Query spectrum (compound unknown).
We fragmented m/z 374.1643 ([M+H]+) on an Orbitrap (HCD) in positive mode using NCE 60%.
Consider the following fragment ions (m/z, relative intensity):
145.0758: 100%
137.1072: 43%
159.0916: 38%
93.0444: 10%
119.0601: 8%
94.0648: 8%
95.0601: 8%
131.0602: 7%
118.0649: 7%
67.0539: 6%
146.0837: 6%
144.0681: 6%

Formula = C18H23N5O2S
Smiles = c1cccc2c1c(CCNS(=O)(=O)c1c3c(nn1C)CCCC3)nn2C
